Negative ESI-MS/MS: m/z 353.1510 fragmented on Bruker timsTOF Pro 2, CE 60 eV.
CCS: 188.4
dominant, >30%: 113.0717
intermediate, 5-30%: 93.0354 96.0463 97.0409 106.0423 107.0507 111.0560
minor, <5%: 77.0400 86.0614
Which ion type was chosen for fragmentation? [M-H]-. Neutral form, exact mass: 354.1580. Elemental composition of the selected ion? C20H21N2O4-. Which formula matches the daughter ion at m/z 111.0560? C5H7N2O-. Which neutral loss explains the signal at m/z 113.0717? C15H12O3. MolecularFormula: C20H22N2O4. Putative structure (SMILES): CC(C(=O)NCc1ccc(C(=O)O)cc1)N1CCOc2ccccc2C1.
